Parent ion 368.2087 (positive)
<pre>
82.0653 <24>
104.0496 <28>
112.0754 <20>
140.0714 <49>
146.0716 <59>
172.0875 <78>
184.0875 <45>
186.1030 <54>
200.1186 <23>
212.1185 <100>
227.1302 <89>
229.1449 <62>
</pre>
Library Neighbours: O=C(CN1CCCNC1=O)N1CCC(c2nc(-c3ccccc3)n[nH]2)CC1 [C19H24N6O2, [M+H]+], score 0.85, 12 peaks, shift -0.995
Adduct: [M+H]+
Formula: C20H25N5O2
Fragments: 227.1302 C13H15N4+, 212.1185 C13H14N3+, 172.0875 C10H10N3+
Smiles: O=C1CCC(CCC(=O)N2CCC(c3nc(-c4ccccc4)n[nH]3)CC2)N1
Instrument: Bruker timsTOF Pro 2
Collision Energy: 60 eV
Ccs: 185.7
